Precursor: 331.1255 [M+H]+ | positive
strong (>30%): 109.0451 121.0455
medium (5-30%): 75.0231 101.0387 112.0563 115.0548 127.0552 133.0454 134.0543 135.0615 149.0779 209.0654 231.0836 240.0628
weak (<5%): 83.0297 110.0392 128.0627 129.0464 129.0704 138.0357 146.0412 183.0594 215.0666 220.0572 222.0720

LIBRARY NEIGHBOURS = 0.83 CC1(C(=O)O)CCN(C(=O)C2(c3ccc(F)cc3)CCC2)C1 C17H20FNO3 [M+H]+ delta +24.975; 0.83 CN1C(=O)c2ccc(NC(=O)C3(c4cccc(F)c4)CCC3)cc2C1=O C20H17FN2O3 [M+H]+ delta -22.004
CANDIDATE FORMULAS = C18H16F2N2O2 (+0.7 ppm), C9H19FN4O8 (-1.4 ppm), C15H17F3N2O3 (-2.7 ppm), C10H24Cl2N6S (+6.7 ppm); 66 CHNOPSFCl formulas within 10 ppm
FORMULA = C18H16F2N2O2
DIAGNOSTIC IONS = 109.0451 = fluorobenzyl
SMILES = C1CC(C(=O)Nc2ccc(F)c(C(N)=O)c2)(c2cccc(F)c2)C1
INSTRUMENT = Bruker timsTOF Pro 2
COLLISION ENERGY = 60 eV
CCS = 181.8
